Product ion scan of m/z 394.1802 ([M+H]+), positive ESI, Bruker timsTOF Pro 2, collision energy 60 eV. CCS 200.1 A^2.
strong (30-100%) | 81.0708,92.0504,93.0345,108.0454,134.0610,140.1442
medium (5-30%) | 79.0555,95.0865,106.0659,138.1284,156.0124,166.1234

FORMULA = C19H27N3O4S
NAME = N-(4-{[2-(decahydroisoquinolin-2-yl)-2-oxoethyl]sulfamoyl}phenyl)acetamide
SMILES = N1(C(=O)CNS(=O)(=O)c2ccc(NC(C)=O)cc2)CCC2CCCCC2C1
